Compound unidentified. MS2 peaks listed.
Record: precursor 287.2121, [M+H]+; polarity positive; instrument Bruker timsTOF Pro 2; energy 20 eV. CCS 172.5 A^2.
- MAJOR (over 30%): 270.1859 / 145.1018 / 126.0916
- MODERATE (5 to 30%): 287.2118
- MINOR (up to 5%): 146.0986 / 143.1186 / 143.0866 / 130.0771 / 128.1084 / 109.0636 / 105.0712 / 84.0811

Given [M+H]+, one obtains M = 287.2121 - 1.0073 = 286.2048 Da.
Mass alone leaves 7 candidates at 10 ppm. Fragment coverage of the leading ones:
C18H26N2O +1.1 ppm, 99%
C8H24F2N8O +2.5 ppm, 32%
C15H27FN2O2 -2.9 ppm, 60%
C13H26F4N2 +5.6 ppm, 30%
C11H23FN8 +6.5 ppm, 59%
Formula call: C18H26N2O | +1.1 ppm | RDBE 7
Identify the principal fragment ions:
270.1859 C18H24NO+, loss of ammonia (H3N)
145.1018 C11H13+, loss of C7H14N2O
143.1186 C7H15N2O+, loss of C11H12
143.0866 C11H11+, loss of C7H16N2O
128.1084 C7H14NO+, loss of C11H13N
126.0916 C7H12NO+, loss of C11H15N
Observed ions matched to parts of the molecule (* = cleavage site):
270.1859 *C(=O)CCC(NC1CC(c2ccccc2C)C1)C(*)(C)C
145.1018 *C1CC(c2ccccc2C)C1
143.1186 *NC1CCC(=O)NC1(C)C
143.0866 *C1CC(c2ccccc2C)C1
Structure: Cc1ccccc1C1CC(NC2CCC(=O)NC2(C)C)C1 (C18H26N2O).
